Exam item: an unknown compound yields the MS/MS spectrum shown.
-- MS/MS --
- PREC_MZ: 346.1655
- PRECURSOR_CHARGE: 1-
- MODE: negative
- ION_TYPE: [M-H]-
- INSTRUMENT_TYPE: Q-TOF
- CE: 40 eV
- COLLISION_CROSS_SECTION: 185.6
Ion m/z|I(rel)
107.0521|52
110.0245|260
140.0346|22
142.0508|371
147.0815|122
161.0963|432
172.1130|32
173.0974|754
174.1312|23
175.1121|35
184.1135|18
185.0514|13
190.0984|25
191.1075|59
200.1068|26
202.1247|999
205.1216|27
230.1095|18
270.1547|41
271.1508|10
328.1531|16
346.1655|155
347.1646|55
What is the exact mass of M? 347.1733. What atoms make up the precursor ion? C19H24NO5-. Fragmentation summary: 202.1247 C13H16NO-; 191.1075 C12H15O2-; 175.1121 C12H15O-; 173.0974 C12H13O-; 161.0963 C11H13O-; 147.0815 C10H11O-; 142.0508 C6H8NO3-; 110.0245 C5H4NO2-. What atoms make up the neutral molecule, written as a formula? C19H25NO5. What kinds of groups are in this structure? carboxylic acid; amide; methoxy; benzene ring. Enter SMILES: C1(C(=O)O)CC1C(=O)NCC1(c2cc(C)ccc2OC)CCOCC1.
